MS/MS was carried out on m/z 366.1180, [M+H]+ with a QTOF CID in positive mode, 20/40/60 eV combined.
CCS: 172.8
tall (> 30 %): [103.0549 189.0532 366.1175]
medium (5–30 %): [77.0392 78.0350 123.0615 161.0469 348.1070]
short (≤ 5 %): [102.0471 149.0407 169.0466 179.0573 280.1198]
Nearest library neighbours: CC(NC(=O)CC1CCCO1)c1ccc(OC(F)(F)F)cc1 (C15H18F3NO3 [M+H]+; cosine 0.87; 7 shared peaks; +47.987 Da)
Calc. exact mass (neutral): 365.1100
So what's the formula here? C16H14F3N5O2
Q: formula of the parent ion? C16H15F3N5O2+
Peak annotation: 348.1070 C16H13F3N5O+, 189.0532 C9H8F3O+
Neutral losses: H2O (water) to 348.1070
Structure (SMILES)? Cn1nnc2c(C(=O)NCCc3ccc(OC(F)(F)F)cc3)ccnc21
